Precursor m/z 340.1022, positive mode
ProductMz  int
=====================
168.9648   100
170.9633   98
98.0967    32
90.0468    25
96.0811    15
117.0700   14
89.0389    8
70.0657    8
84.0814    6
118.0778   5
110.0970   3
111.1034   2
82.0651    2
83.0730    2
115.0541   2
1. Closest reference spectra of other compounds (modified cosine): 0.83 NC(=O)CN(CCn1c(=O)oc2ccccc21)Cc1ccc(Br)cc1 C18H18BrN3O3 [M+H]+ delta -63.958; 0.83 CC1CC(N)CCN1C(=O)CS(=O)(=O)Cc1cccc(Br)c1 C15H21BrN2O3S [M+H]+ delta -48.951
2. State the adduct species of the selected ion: [M+H]+
3. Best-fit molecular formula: C15H22BrN3O
4. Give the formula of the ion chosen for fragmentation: C15H23BrN3O+
5. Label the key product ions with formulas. 168.9648 C7H6Br+, 117.0700 C9H9+, 98.0967 C6H12N+, 96.0811 C6H10N+, 90.0468 C7H6+, 89.0389 C7H5+, 84.0814 C5H10N+, 70.0657 C4H8N+
6. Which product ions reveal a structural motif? 84.0814 = tetrahydropyridinium (piperidine type)
7. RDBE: 6
8. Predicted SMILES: NC(=O)NC1CCN(CCCc2ccccc2Br)CC1
9. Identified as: {1-[3-(2-bromophenyl)propyl]piperidin-4-yl}urea
10. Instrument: Bruker timsTOF Pro 2
11. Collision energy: 60 eV
12. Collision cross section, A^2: 170.4
